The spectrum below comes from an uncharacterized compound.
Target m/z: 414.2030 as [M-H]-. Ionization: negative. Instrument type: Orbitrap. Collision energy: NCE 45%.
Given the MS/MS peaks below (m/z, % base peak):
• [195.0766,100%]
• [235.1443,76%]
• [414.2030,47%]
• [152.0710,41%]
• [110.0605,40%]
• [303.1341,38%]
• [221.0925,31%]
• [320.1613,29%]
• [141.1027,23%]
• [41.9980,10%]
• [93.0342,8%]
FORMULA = C22H29N3O5
SMILES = C1CC(CC(=O)NCc2ccc(C)o2)CCN1C(=O)c1[nH]c(C)c(C(=O)OC)c1C
